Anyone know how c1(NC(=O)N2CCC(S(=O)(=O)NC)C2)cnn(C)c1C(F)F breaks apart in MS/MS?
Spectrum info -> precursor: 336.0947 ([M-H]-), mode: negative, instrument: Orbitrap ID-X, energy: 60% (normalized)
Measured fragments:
(63.962 16)
(64.970 24)
(92.988 6)
(93.996 100)
(107.976 4)
(163.054 17)
